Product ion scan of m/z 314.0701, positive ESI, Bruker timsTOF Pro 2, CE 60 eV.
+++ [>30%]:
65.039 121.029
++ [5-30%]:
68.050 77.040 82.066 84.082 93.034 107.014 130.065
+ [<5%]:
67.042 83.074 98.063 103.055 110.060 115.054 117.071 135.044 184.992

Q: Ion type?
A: [M+H]+
Q: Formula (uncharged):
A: C13H15NO6S
Q: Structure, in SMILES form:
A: O=C(O)C1CCCN(S(=O)(=O)c2cccc3c2OCO3)C1
